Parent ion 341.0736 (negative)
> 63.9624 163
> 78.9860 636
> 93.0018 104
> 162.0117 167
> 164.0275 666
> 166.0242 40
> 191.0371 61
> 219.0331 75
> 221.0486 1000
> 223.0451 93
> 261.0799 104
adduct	[M-H]-
formula	C15H19ClN2O3S
rdbe	7
groups	amide; sulfone; benzene ring; indole; aryl chloride
smiles	CC(CS(C)(=O)=O)N(C)C(=O)Cc1c[nH]c2cc(Cl)ccc12
instrument	Bruker timsTOF Pro 2
collision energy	40 eV
ccs	171.5
